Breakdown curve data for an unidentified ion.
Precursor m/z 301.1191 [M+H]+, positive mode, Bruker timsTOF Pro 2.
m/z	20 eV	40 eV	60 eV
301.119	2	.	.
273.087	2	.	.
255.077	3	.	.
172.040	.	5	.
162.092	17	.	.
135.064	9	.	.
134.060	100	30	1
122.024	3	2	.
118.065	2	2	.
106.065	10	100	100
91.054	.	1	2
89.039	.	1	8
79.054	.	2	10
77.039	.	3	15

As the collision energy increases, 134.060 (C8H8NO+) gives way to 106.065 (C7H8N+) as the dominant ion.
- What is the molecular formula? C16H16N2O4
- Output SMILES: CCOc1ncccc1C(=O)OCc1ccc(C(N)=O)cc1
